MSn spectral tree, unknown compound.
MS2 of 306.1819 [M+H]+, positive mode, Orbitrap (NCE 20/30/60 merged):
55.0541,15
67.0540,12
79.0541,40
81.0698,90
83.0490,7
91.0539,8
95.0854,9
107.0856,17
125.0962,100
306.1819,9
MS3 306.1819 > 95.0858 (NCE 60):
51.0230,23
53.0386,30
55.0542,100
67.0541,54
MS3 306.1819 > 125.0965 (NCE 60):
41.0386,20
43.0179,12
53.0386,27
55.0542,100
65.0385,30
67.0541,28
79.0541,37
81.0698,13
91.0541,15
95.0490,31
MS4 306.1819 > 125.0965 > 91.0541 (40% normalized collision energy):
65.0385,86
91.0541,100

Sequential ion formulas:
C16H24N3O3+ -(C9H13N3O3)-> C7H11+
C16H24N3O3+ -(C8H11N3O2)-> C8H13O+ -(CH6O)-> C7H7+
Predicted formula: C16H23N3O3. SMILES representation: C=CCC1(C(=O)N2CCC(c3nc(C)no3)C2)CCOCC1.
